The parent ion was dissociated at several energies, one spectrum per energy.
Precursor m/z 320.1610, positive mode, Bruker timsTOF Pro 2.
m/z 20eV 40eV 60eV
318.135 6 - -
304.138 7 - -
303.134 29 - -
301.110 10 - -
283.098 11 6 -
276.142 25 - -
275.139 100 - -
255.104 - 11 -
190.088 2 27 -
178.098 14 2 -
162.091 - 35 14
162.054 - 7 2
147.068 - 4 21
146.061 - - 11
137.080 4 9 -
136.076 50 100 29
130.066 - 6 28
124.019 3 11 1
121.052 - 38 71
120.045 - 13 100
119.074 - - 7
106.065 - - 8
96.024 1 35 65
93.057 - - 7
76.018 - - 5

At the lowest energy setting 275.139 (C15H19N2O3+) is the base peak; at the highest, 120.045 (C7H6NO+) is.
Question: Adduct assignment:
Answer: [M+H]+
Question: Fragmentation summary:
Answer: 303.134 C16H19N2O4+; 275.139 C15H19N2O3+; 190.088 C11H12NO2+; 178.098 C9H12N3O+; 162.091 C10H12NO+; 147.068 C9H9NO+; 146.061 C9H8NO+; 136.076 C8H10NO+
Question: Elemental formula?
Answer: C16H21N3O4
Question: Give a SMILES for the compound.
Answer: COc1ccccc1N1CC(C(=O)NC(C)(C)C(N)=O)CC1=O
